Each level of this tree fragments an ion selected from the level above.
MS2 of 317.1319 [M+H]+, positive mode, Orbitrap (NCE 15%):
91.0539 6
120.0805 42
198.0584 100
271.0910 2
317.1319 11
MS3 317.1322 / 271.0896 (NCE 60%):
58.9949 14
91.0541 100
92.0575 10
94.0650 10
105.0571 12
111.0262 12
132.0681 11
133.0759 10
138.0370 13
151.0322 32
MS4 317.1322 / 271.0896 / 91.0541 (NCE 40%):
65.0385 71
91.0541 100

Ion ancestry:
C17H21N2O2S+, minus C2H6O gives C15H15N2OS+, minus C8H8N2OS gives C7H7+
1. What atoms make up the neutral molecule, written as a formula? C17H20N2O2S
2. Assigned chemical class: Organoheterocyclic compounds / Thienopyridines
3. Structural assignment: c12sc(N)c(C(=O)OCC)c1CCN(Cc1ccccc1)C2
4. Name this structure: Tinoridine
